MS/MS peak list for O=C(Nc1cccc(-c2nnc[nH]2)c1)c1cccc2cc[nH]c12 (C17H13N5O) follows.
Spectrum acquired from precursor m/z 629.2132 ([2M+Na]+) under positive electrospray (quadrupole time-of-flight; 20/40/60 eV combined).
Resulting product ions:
**30-100%** 326.1002 [C17H13N5NaO+]
**5-30%** 144.0445 [C9H6NO+]
CCS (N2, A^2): 282.3
